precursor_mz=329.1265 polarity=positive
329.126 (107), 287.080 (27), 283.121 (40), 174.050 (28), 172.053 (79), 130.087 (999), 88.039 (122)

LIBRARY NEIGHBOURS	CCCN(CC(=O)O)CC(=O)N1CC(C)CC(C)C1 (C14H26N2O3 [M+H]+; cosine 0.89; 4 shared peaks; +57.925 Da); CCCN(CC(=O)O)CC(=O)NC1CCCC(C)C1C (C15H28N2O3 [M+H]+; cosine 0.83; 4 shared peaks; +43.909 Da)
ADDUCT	[M+H]+
NEUTRAL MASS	328.1190
FORMULA	C15H21ClN2O4
GROUPS	carboxylic acid; amide; methoxy; tertiary amine; benzene ring; aryl chloride
SMILES	COc1cc(Cl)c(C)cc1NC(=O)CN(CC(=O)O)C(C)C
NAME	2-({[(4-chloro-2-methoxy-5-methylphenyl)carbamoyl]methyl}(propan-2-yl)amino)acetic acid
INSTRUMENT	Bruker timsTOF Pro 2
COLLISION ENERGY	20 eV
CCS	178.3
